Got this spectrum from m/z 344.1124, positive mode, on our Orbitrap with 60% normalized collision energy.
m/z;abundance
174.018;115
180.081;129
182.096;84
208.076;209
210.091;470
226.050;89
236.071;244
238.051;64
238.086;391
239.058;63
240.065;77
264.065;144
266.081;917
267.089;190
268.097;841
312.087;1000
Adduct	[M+H]+
Candidate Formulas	C18H17NO6 (-1.4 ppm), C11H14FN7O5 (+3.1 ppm), C11H17N7O4S (-3.4 ppm), C19H21NOS2 (-3.9 ppm); 36 CHNOPSFCl formulas within 5 ppm
Formula	C18H17NO6
Groups	carboxylic acid, ester, methoxy, benzene ring
Smiles	C1CCCc2c(C(=O)OC)cc(-c3cc4c(cc3C(=O)O)OCO4)n21
